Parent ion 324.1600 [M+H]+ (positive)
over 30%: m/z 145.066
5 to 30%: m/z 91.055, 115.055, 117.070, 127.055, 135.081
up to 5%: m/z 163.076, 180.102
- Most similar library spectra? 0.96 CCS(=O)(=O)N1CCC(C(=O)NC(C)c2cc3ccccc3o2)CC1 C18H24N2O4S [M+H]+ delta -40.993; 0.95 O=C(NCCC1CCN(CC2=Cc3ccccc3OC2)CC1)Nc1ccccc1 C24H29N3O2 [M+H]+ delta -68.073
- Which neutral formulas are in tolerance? C12H23ClFN5O2 (+0.9 ppm), C20H21NO3 (+1.8 ppm), C10H19F2N7O3 (+3.0 ppm), C8H21F4N7S (+3.7 ppm), C13H26NO6P (+9.1 ppm); 32 CHNOPSFCl formulas within 10 ppm
- Chemical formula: C20H21NO3
- Identify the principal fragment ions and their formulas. 145.066 C10H9O+; 117.070 C9H9+; 115.055 C9H7+
- Which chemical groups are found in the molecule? amide, methoxy, benzene ring, furan
- Identify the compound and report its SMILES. COc1cc(CC(=O)NC(C)c2cc3ccccc3o2)ccc1C
- Instrument: Bruker timsTOF Pro 2
- Energy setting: stepped 20/40/60 eV
- Collision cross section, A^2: 183.3
